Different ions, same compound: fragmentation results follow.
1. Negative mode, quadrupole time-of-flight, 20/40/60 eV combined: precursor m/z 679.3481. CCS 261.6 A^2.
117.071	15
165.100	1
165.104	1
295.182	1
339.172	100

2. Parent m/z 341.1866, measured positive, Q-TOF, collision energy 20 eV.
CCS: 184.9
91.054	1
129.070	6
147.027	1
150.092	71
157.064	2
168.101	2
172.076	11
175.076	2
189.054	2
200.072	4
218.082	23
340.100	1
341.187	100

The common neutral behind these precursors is 340.1777 from 679.3481 as [2M-H]-; 340.1793 from 341.1866 as [M+H]+.
Formula	C20H24N2O3
Fragments	from the [2M-H]- precursor, 339.172 C20H23N2O3-; 117.071 C9H9-
Smiles	CCn1c(C)cc(C(=O)N2CC(C(=O)O)C(c3ccccc3)C2)c1C
